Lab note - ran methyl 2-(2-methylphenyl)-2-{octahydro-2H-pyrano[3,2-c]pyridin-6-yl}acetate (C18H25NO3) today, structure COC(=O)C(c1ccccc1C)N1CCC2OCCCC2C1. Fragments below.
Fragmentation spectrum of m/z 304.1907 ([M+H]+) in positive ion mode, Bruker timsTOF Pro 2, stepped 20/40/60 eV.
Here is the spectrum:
304.191 100 C18H26NO3+
135.081 80 C9H11O+
103.055 55 C8H7+
163.076 47 C10H11O2+
105.070 29 C8H9+
91.054 27 C7H7+
121.065 16 C8H9O+
131.050 15 C9H7O+
119.050 10 C8H7O+
77.039 10 C6H5+
121.029 5
79.054 4 C6H7+
244.170 4 C16H22NO+
140.108 4 C8H14NO+
142.123 4 C8H16NO+
107.086 3 C8H11+
